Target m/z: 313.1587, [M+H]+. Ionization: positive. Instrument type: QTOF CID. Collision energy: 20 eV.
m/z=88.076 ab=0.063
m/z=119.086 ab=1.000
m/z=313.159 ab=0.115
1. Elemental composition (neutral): C15H24N2O3S
2. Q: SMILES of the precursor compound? Cc1cccc(CNCCS(=O)(=O)N2CCOCC2)c1C
